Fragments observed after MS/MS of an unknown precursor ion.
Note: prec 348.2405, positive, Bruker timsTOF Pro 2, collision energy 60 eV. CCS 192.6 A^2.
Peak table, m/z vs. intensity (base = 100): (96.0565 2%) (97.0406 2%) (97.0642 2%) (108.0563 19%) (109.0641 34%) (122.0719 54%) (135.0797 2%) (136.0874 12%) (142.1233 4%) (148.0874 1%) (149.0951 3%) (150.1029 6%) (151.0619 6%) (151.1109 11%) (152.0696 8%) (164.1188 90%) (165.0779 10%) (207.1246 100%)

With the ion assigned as [M+H]+, the free molecule has mass 348.2405 - 1.0073 = 347.2332.
Tolerance 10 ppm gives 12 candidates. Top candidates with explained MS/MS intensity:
C15H30FN5O3 -0.1 ppm, 90%
C18H29N5O2 +3.2 ppm, 100%
C13H30ClN9 +5.6 ppm, 47%
C13H27F2N9 -7.3 ppm, 64%
C23H29N3 -8.4 ppm, 65%
Fragments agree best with C18H29N5O2, which has 7 rings plus double bonds and a +3.2 ppm error.
What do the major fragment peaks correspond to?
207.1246 C10H15N4O+, loss of C8H15NO
165.0779 C7H9N4O+, loss of C11H21NO
164.1188 C9H14N3+, loss of C9H16N2O2
136.0874 C7H10N3+, loss of C11H20N2O2
122.0719 C6H8N3+, loss of C12H22N2O2
109.0641 C7H9O+, loss of C11H21N5O
108.0563 C5H6N3+, loss of C13H24N2O2
Fragment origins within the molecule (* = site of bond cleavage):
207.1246 *C(=O)NCCc1nnc2n1CCCCC2
164.1188 *CCc1nnc2n1CCCCC2
136.0874 *c1nnc2n1CCCCC2
What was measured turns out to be N1(C(=O)NCCc2nnc3n2CCCCC3)CCC2(CCCOC2)C1, i.e. C18H29N5O2.
